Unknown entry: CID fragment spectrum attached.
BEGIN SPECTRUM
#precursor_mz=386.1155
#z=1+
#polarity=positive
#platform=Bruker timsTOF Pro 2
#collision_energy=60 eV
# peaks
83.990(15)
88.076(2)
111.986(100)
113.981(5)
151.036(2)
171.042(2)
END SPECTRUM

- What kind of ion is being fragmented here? [M+H]+
- Propose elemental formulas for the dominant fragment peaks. 83.990 C3H2NS+
- m/z 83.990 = C3H2NS+
- Loss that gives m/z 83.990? C14H17F3N2O2
- Which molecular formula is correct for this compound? C17H18F3N3O2S
- Rings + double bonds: 9
- SMILES: O=C(NCC(c1ccc(C(F)(F)F)cc1)N1CCOCC1)c1cscn1
- Structure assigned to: N-[2-(morpholin-4-yl)-2-[4-(trifluoromethyl)phenyl]ethyl]-1,3-thiazole-4-carboxamide
